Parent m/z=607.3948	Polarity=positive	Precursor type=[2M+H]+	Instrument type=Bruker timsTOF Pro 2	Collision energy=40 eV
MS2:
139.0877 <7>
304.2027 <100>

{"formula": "C17H25N3O2", "fragments": "304.2027 C17H26N3O2+, 139.0877 C7H11N2O+", "smiles": "Cc1c[nH]c(=O)c(CNC(=O)C2CNCC23CCCCC3)c1"}
